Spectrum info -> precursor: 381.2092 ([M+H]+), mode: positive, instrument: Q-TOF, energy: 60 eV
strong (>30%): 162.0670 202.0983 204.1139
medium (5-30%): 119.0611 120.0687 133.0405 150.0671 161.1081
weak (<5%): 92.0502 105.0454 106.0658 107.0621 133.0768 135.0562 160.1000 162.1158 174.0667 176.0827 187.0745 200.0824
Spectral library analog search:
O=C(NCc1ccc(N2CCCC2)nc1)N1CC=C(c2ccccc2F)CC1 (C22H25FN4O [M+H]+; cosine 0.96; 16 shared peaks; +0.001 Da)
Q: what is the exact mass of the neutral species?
380.2012
Which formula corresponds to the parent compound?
C22H25FN4O
Precursor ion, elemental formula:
C22H26FN4O+
Write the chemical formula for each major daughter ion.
204.1139 C11H14N3O+, 202.0983 C11H12N3O+, 162.0670 C8H8N3O+, 150.0671 C7H8N3O+, 133.0405 C7H5N2O+
What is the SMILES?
O=C(NCc1ccc(N2CCCC2)nc1)N1CC=C(c2ccc(F)cc2)CC1
